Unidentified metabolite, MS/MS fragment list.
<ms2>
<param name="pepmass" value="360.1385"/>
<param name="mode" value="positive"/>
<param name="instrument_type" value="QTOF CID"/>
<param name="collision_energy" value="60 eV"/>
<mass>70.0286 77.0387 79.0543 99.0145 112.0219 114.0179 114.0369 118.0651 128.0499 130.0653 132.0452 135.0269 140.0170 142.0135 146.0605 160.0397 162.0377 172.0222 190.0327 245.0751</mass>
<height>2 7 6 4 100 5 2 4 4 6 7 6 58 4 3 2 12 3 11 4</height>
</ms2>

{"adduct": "[M+H]+", "formula": "C18H21N3O3S", "smiles": "CCc1ncc(C(=O)Nc2ccc(C)c(C(=O)N3CCOCC3)c2)s1"}
